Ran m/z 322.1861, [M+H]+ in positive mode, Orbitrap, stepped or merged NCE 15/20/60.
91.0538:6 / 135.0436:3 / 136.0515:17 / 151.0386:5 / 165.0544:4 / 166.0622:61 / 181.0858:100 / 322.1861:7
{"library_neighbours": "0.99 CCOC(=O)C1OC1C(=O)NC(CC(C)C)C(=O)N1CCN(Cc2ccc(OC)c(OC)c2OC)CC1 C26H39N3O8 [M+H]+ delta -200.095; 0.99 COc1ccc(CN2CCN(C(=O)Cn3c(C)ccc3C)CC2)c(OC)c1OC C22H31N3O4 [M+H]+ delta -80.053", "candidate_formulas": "C14H27NO7 (+0.2 ppm), C10H24ClN9O (-1.3 ppm), C15H26ClF2N3 (+1.5 ppm), C13H25F2N5S (-3.3 ppm), C15H23N5O3 (-3.9 ppm); 10 CHNOPSFCl formulas within 5 ppm", "formula": "C15H23N5O3", "smiles": "CCCCn1nnnc1NCc1ccc(OC)c(OC)c1OC"}
